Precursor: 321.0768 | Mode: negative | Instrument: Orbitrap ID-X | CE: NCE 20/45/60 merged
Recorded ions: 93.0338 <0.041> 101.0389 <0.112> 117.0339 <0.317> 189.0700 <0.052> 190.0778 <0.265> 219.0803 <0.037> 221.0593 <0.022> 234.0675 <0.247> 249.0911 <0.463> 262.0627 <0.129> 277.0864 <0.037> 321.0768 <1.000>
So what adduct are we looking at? [M-H]-
What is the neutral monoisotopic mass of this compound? 322.0841
Determine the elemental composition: C19H14O5
Biosynthetic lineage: Shikimates and Phenylpropanoids > Diazotetronic acids and derivatives
Functional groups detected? ester, lactone, methoxy, benzene ring
Structure, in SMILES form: C1(c2ccccc2)=C(O)C(=C(C(=O)OC)c2ccccc2)OC1=O
Record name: vulpinic acid
Taxonomic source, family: Parmeliaceae
